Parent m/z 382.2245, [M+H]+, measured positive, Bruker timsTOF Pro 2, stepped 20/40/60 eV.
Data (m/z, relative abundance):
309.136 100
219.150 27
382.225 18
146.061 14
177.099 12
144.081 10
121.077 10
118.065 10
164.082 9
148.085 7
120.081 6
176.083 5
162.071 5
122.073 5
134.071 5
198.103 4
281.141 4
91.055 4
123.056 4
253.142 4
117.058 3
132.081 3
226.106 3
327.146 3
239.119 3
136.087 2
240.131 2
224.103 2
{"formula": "C21H27N5O2", "rdbe": "11", "smiles": "Cc1ccc(NCc2cc(-c3cnn(C)c3C)no2)cc1C(=O)N(C)C(C)C", "name": "5-({[3-(1,5-dimethyl-1H-pyrazol-4-yl)-1,2-oxazol-5-yl]methyl}amino)-N,2-dimethyl-N-(propan-2-yl)benzamide"}
